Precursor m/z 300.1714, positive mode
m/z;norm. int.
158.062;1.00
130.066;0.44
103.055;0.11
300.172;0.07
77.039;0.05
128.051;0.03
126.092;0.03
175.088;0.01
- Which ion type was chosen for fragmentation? [M+H]+
- Formula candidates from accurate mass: C17H21N3O2 (+2.5 ppm), C14H25ClF3N (+4.6 ppm), C12H27FNO4P (-6.9 ppm), C10H18FN9O (+7.7 ppm); 22 CHNOPSFCl formulas within 10 ppm
- Chemical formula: C17H21N3O2
- Class-specific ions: 77.039 = phenyl
- Resolved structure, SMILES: N(C1CCOC1)C1CN(C(=O)c2cccc3c2ccn3C)C1
- Instrument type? Bruker timsTOF Pro 2
- CE: 20/40/60 eV combined
- CCS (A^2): 174.9
